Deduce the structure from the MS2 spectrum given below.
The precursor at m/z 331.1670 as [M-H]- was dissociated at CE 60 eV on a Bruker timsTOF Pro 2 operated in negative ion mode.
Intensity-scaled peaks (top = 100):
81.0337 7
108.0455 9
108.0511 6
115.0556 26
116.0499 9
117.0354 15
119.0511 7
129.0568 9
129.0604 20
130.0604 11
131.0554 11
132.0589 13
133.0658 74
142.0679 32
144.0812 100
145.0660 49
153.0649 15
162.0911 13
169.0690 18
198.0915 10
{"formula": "C18H24N2O4", "smiles": "C1CC(C(=O)O)NCC1C(=O)NCC1(c2ccccc2OC)CC1", "name": "5-({[1-(2-methoxyphenyl)cyclopropyl]methyl}carbamoyl)piperidine-2-carboxylic acid"}
